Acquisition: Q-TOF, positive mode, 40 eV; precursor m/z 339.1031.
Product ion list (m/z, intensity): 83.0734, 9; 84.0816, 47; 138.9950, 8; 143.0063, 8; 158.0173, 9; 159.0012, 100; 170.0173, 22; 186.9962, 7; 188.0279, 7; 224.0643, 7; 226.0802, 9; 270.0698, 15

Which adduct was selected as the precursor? [M+H]+. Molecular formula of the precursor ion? C15H17ClFN4O2+. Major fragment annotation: 270.0698 C13H14ClFNO2+, 226.0802 C12H14ClFN+, 170.0173 C8H6ClFN+, 159.0012 C7H5ClFO+, 158.0173 C7H6ClFN+, 143.0063 C7H5ClF+, 84.0816 C5H10N+, 83.0734 C5H9N+. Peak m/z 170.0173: C8H6ClFN+. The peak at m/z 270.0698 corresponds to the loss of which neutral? C2H3N3. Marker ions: 84.0816 = tetrahydropyridinium (piperidine type). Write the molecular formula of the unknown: C15H16ClFN4O2. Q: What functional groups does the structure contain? carboxylic acid, tertiary amine, benzene ring, piperidine, aryl fluoride, aryl chloride. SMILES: n1ccn(C2CCCN(C(C(=O)O)c3c(F)cccc3Cl)C2)n1.
